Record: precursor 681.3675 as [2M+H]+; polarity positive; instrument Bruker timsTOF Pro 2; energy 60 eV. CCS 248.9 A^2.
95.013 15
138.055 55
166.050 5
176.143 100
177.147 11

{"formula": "C20H24N2O3", "smiles": "CC(NC(=O)c1ccoc1)C(=O)N1CC(C(C)(C)C)c2ccccc21"}
